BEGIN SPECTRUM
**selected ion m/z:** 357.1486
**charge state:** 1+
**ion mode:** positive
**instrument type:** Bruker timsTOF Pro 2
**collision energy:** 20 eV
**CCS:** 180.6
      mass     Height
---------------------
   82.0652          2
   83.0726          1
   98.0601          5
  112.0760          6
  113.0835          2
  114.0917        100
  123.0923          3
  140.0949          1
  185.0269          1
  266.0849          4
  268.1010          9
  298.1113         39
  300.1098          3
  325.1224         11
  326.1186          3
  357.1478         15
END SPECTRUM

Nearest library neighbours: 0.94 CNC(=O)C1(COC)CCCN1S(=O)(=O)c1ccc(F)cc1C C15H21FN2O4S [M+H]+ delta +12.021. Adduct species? [M+H]+. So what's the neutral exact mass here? 356.1406. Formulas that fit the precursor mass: C11H23Cl2FN8 (+1.8 ppm), C16H24N2O5S (+2.1 ppm), C15H27Cl2FN2O2 (-5.7 ppm); 78 CHNOPSFCl formulas within 10 ppm. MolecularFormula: C16H24N2O5S. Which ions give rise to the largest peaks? 325.1224 C15H21N2O4S+; 298.1113 C14H20NO4S+; 114.0917 C6H12NO+. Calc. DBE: 6. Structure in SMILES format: C(=O)(NC)C1(COC)CCCN1S(=O)(=O)c1cccc(OCC)c1.
